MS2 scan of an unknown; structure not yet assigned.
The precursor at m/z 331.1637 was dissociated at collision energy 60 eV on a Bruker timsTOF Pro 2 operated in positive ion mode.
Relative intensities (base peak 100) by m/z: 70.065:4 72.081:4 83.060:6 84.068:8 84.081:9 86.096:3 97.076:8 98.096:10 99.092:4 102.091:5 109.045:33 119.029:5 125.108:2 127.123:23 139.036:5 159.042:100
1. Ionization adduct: [M+H]+
2. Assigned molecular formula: C16H21F3N2O2
3. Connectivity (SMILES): CCC(C(=O)O)N1CCN(Cc2cccc(C(F)(F)F)c2)CC1
